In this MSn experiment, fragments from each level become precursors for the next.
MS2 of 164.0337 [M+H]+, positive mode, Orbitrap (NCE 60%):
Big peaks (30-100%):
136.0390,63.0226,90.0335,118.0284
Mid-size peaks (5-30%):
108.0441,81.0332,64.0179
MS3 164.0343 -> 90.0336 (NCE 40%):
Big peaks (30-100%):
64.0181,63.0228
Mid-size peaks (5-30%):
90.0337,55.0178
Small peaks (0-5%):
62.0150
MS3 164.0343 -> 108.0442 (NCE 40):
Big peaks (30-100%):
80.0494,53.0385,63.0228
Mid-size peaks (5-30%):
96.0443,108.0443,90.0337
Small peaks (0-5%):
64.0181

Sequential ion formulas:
C8H6NO3+ -(C2H2O3)-> C6H4N+
C8H6NO3+ -(C2O2)-> C6H6NO+
MolecularFormula:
C8H5NO3
Structure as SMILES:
c1cc2occc2c(C(=O)O)n1
Name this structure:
furo[3,2-c]pyridine-4-carboxylic acid
